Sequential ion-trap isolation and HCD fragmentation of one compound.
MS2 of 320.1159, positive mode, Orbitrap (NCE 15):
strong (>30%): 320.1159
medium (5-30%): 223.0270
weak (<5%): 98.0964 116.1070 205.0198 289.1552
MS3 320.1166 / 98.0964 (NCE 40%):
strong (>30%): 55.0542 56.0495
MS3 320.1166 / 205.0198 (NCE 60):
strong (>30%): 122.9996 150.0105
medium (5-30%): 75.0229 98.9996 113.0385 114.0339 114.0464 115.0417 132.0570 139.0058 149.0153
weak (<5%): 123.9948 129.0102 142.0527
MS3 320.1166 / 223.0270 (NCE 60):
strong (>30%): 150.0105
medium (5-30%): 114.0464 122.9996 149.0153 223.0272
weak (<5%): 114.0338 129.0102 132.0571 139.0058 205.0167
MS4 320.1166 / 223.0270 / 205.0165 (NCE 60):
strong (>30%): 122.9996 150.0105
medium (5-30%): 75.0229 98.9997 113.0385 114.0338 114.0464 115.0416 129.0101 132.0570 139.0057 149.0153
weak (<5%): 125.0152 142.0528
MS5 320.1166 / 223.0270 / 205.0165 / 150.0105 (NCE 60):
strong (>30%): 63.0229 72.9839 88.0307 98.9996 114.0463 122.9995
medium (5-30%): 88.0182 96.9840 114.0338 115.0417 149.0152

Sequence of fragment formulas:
C16H19ClN3O2+, minus C10H7ClN2O2 gives C6H12N+
What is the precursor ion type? [M+H]+. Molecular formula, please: C16H18ClN3O2. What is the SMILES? CC1COCCN(C(=O)c2cc(-c3ccccc3Cl)n[nH]2)C1.
